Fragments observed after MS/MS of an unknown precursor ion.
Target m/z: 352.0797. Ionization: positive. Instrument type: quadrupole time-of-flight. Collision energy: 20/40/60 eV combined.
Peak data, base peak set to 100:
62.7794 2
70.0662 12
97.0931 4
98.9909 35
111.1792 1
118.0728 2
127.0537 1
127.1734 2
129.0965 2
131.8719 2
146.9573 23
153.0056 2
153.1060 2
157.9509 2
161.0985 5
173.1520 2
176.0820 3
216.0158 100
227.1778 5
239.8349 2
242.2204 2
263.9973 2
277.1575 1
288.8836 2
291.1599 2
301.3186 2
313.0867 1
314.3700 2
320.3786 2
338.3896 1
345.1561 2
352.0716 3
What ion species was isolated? [M+H-CH3OH]+. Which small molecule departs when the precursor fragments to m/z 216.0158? C7H8N2O. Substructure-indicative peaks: 70.0662 = pyrrolinium (proline/pyrrolidine immonium). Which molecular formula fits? C16H21N3O4S2. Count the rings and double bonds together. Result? 8. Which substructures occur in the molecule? methoxy; sulfonamide; pyrrolidine; thiophene. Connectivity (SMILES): COC1(c2noc(C3CCCN3S(=O)(=O)c3cccs3)n2)CCCC1.
